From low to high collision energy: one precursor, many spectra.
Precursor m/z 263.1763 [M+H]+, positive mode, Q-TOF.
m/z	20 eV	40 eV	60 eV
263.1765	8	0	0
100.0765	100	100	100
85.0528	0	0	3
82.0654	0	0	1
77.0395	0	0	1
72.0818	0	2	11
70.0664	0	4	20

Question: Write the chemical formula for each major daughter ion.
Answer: 100.0765 C5H10NO+, 72.0818 C4H10N+, 70.0664 C4H8N+
Question: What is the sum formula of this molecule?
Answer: C15H22N2O2
Question: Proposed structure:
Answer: CC(C)c1ccc(NC(=O)C2COCCN2C)cc1
